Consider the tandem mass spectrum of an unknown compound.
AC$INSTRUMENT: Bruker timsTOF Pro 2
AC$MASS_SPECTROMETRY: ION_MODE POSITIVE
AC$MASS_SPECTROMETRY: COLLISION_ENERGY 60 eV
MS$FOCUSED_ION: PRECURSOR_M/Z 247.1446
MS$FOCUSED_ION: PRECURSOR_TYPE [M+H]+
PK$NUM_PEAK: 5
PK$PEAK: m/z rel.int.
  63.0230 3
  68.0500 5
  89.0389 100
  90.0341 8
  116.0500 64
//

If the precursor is [M+H]+, then M = 247.1446 - 1.0073 = 246.1373 Da.
Searched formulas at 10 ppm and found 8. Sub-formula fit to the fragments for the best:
C7H18N8S -0.8 ppm, 4%
C14H18N2O2 +2.0 ppm, 100%
C11H19FN2O3 -2.6 ppm, 3%
C9H19ClN6 +5.5 ppm, 3%
C7H15FN8O +8.3 ppm, 40%
C14H18N2O2 (+2.0 ppm, RDBE 7) gives the best fit to the product ions.
How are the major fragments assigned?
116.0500 C8H6N+, loss of C6H13NO2
90.0341 C6H4N+, loss of C8H15NO2
89.0389 C7H5+, loss of C7H14N2O2
68.0500 C4H6N+, loss of C10H13NO2
Substructure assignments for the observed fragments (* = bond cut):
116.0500 *Cc1ccc(C#N)cc1
89.0389 *Cc1ccc(*)cc1
The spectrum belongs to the C14H18N2O2 compound C(#N)c1ccc(CN2CC(OC)CC2CO)cc1.
Stereochemistry: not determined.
